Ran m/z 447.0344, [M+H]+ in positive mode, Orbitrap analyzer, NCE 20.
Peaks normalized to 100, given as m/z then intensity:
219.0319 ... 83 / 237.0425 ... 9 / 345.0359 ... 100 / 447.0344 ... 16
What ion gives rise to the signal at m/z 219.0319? C11H8ClN2O+
The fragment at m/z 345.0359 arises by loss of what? C3H3ClN2
What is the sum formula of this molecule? C19H15ClN4O3S2
Note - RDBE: 14
Annotation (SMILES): CS(=O)(=O)c1ccc2nc(NC(=O)c3cccc(Cn4cc(Cl)cn4)c3)sc2c1
